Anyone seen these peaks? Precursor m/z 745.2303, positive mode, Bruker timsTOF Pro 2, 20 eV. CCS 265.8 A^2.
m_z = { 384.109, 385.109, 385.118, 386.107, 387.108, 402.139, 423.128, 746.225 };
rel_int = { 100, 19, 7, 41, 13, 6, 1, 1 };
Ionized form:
[2M+Na]+
Neutral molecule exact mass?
361.1193
Which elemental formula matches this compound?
C18H20ClN3O3
